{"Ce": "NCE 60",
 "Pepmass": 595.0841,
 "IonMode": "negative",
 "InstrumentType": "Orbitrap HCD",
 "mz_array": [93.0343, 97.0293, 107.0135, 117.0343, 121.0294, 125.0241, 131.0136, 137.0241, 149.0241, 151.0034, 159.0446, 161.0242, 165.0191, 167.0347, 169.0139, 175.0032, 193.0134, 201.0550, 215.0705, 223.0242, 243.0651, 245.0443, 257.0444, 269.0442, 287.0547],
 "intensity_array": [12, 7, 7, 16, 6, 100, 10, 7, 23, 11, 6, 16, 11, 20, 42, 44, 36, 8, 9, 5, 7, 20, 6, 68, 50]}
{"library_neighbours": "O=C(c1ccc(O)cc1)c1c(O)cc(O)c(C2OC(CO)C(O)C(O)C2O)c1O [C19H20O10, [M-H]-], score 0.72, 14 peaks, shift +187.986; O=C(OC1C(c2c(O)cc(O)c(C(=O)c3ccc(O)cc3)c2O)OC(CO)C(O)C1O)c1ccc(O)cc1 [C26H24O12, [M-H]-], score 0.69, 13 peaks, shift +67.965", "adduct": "[M+Cl]-", "formula": "C26H24O14", "fragments": "193.0134 C9H5O5-, 175.0032 C9H3O4-, 169.0139 C7H5O5-, 167.0347 C8H7O4-, 161.0242 C9H5O3-, 149.0241 C8H5O3-, 125.0241 C6H5O3-, 93.0343 C6H5O-", "smiles": "C(=O)(c1ccc(O)cc1)c1c(O)cc(O)c(C2OC(CO)C(O)C(O)C2OC(=O)c2cc(O)c(O)c(O)c2)c1O"}
